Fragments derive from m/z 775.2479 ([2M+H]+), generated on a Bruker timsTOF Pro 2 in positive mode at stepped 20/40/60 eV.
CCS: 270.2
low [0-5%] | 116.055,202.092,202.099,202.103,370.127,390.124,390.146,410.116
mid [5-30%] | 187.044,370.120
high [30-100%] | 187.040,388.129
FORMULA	C22H17N3O4
SMILES	Cc1cc(=O)[nH]c(-c2cccc(NC(=O)c3c(C)c4ccccc4oc3=O)c2)n1
NAME	4-methyl-N-[3-(4-methyl-6-oxo-1,6-dihydropyrimidin-2-yl)phenyl]-2-oxo-2H-chromene-3-carboxamide
